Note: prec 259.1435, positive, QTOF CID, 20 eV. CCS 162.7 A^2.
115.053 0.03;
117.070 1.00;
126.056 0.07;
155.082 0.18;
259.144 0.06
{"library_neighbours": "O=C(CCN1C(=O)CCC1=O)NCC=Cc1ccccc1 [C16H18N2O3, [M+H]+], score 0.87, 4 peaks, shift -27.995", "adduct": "[M+H]+", "candidate_formulas": "C15H18N2O2 (-2.3 ppm), C8H15FN8O (+3.6 ppm), C14H23ClO2 (-9.4 ppm); 15 CHNOPSFCl formulas within 10 ppm", "formula": "C15H18N2O2", "fragments": "155.082 C7H11N2O2+, 126.056 C6H8NO2+, 117.070 C9H9+", "name": "1-methyl-5-oxo-N-(3-phenylprop-2-en-1-yl)pyrrolidine-3-carboxamide", "smiles": "CN1CC(C(=O)NCC=Cc2ccccc2)CC1=O"}
